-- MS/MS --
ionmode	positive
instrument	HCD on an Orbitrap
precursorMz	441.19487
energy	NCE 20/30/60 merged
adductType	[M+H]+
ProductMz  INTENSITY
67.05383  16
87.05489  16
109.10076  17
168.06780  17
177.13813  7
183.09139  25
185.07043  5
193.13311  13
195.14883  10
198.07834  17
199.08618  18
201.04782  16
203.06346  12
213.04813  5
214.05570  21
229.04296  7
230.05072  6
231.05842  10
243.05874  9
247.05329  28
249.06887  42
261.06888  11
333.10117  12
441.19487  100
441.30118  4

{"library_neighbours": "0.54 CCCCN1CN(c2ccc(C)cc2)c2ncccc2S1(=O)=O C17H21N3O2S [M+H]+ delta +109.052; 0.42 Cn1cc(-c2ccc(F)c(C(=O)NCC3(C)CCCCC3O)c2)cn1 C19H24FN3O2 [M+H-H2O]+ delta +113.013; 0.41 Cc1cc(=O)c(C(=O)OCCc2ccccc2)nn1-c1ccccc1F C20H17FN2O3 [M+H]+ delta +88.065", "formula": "C23H28N4O3S", "precursor_ion": "C23H29N4O3S+", "rdbe": "12", "smiles": "Cc1ccc(N2CN(CC(=O)NCCC3=CCCCC3)S(=O)(=O)c3cccnc32)cc1"}
